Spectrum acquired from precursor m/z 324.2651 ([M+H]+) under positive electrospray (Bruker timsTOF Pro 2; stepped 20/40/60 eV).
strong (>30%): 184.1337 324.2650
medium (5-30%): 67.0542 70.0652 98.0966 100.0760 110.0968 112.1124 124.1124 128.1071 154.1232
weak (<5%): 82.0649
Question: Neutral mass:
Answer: 323.2573
Question: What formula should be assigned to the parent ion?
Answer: C18H34N3O2+
Question: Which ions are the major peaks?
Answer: 184.1337 C10H18NO2+; 100.0760 C5H10NO+; 98.0966 C6H12N+
Question: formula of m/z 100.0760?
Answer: C5H10NO+
Question: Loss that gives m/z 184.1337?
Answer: C8H16N2
Question: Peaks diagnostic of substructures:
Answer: 100.0760 = methylene-morpholinium; 70.0652 = pyrrolinium (proline/pyrrolidine immonium)
Question: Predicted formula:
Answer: C18H33N3O2
Question: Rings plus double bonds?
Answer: 4
Question: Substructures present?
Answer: alcohol; secondary amine; tertiary amine; morpholine; pyrrolidine
Question: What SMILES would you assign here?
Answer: CC1CC(NCC2(CO)COCC3(CCC3)N2C)CN1C1CC1
